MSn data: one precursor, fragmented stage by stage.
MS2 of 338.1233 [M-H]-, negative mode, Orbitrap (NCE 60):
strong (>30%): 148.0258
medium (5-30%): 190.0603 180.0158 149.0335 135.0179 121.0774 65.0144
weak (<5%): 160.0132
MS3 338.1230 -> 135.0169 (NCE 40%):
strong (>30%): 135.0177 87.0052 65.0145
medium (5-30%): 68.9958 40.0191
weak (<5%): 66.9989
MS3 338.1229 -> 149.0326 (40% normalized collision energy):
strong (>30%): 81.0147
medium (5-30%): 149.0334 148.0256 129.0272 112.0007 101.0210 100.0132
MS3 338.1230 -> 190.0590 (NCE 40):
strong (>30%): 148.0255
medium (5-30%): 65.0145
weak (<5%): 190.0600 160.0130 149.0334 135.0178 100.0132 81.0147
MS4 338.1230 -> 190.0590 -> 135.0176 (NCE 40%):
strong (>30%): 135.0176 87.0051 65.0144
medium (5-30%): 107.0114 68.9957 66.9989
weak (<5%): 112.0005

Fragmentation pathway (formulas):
C15H15F3N5O- -(C11H13N3O)-> C4H2F3N2-
C15H15F3N5O- -(C10H11N3O)-> C5H4F3N2-
C15H15F3N5O- -(C8H8N2O)-> C7H7F3N3- -(C3H5N)-> C4H2F3N2-
1. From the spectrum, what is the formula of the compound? C15H16F3N5O
2. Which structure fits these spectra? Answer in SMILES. Cc1cc(NC(=O)N2CCn3nc(C(F)(F)F)cc3C2)cc(C)n1
